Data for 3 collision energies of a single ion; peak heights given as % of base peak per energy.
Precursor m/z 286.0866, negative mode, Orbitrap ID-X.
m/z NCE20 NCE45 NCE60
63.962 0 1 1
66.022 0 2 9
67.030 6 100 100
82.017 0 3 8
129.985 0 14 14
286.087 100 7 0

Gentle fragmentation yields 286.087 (C11H16N3O4S-) as the main ion, while stronger fragmentation makes 67.030 (C3H3N2-) the main ion.
Adduct	[M-H]-
Fragments	129.985 C3H2N2O2S-; 67.030 C3H3N2-
Formula	C11H17N3O4S
Smiles	O=S(=O)(NC1CCOC2(CCOC2)C1)c1cn[nH]c1
